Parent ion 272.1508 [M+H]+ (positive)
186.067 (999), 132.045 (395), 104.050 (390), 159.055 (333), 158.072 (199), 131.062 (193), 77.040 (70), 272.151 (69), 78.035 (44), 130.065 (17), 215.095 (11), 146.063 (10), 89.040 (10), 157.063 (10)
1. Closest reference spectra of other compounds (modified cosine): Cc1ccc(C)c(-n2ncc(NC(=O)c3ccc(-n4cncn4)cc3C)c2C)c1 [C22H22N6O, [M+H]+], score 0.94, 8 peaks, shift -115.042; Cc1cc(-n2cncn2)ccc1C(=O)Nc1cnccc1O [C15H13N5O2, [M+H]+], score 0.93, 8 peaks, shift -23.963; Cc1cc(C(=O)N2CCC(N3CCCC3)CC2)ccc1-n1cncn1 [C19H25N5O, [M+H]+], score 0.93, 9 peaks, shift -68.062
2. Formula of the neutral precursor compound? C14H17N5O
3. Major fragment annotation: 186.067 C10H8N3O+, 158.072 C9H8N3+, 132.045 C8H6NO+, 104.050 C7H6N+, 78.035 C5H4N+, 77.040 C6H5+
4. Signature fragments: 77.040 = phenyl
5. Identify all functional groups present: amide; secondary amine; benzene ring; piperazine
6. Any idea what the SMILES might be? Cc1cc(-n2cncn2)ccc1C(=O)N1CCNCC1
7. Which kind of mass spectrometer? Bruker timsTOF Pro 2
8. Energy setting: 40 eV
9. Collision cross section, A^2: 166.4
